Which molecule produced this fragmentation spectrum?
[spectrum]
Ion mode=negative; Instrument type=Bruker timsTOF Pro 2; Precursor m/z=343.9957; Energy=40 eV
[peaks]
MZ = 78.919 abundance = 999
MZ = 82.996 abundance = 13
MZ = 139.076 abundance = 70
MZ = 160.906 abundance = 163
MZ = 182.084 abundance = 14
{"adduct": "[M-H]-", "formula": "C13H16BrNO3S", "groups": "carboxylic acid, amide, thiophene, aryl bromide", "smiles": "CC1CCC(NC(=O)c2sccc2Br)(C(=O)O)CC1"}
